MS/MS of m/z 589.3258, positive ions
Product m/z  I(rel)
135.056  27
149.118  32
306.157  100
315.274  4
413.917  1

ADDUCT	[2M+Na]+
FORMULA	C17H21N3O
PRECURSOR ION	C34H42N6NaO2+
SMILES	CCC(C(=O)NC1CCc2cn[nH]c2C1)c1ccccc1
INSTRUMENT	Bruker timsTOF Pro 2
COLLISION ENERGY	60 eV
CCS	239.0
